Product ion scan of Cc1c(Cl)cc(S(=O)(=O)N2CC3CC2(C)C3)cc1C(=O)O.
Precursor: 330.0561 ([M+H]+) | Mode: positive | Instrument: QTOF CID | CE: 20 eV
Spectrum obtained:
over 30% | 232.9679 [C8H6ClO4S+],261.9941 [C9H9ClNO4S+]
5 to 30% | 81.0709 [C6H9+],97.0893 [C6H11N+],169.0060 [C8H6ClO2+],197.0118,330.0571 [C14H17ClNO4S+]
up to 5% | 96.0817 [C6H10N+]
CCS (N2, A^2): 171.8
